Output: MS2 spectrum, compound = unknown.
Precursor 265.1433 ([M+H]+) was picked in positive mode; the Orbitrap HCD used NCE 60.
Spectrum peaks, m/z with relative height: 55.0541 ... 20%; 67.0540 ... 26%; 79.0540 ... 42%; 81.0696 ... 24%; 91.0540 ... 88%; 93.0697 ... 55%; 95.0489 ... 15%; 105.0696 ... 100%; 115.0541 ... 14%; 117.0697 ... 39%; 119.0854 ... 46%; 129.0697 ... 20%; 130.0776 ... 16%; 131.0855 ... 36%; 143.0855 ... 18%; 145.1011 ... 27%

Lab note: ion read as [M+H]+, so M = 265.1433 - 1.0073 = 264.1360 Da.
8 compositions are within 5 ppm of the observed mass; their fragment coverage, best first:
C15H20O4 -0.5 ppm, 100%
C16H21FS +4.6 ppm, 98%
C9H21N4O3P +3.4 ppm, 48%
C13H22F2OS +0.3 ppm, 31%
Tie-break: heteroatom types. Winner C15H20O4 (-0.5 ppm, RDBE 6); runner-up C16H21FS needs more element kinds.
Top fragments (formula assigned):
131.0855 C10H11+, loss of C5H10O4
119.0854 C9H11+, loss of C6H10O4
117.0697 C9H9+, loss of C6H12O4
105.0696 C8H9+, loss of C7H12O4
93.0697 C7H9+, loss of C8H12O4
91.0540 C7H7+, loss of C8H14O4
79.0540 C6H7+, loss of C9H14O4
Verdict: (4R)-3-methylidene-4-[(E)-3-methyl-4-(4-methyl-5-oxooxolan-2-yl)but-2-enyl]oxolan-2-one, formula C15H20O4, SMILES C=C1C(=O)OCC1CC=C(C)CC1CC(C)C(=O)O1.
Which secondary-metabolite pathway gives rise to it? Terpenoids > Sesquiterpenoids > Secogermacrane sesquiterpenoids
